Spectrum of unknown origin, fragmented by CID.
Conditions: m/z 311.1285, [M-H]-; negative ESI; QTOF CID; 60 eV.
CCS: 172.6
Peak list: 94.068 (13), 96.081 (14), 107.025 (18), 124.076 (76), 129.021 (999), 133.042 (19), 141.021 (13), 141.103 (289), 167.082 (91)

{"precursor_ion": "C14H20ClN4O2-", "fragments": "167.082 C8H11N2O2-; 141.103 C7H13N2O-; 124.076 C7H10NO-", "formula": "C14H21ClN4O2", "groups": "amide, pyrazole, aryl chloride", "smiles": "Cc1nn(CC(=O)NC2(C(N)=O)CCCCC2)c(C)c1Cl"}
